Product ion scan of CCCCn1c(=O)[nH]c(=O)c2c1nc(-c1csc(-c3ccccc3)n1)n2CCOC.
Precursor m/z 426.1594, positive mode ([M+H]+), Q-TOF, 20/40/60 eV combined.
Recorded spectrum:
mz,intensity,formula
82.0290,4,
109.0406,7,
121.0114,6,
187.0331,38,
213.0487,3,
240.0576,3,
252.0585,4,
253.0439,3,
269.0494,15,
295.0285,20,C14H7N4O2S+
295.0641,7,
312.0549,19,C14H10N5O2S+
321.0437,5,C16H9N4O2S+
327.0874,3,
338.0709,44,C16H12N5O2S+
340.0686,4,
368.1178,13,C18H18N5O2S+
394.1339,49,C20H20N5O2S+
396.1341,5,
426.1608,100,C21H24N5O3S+
Collision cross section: 203.4
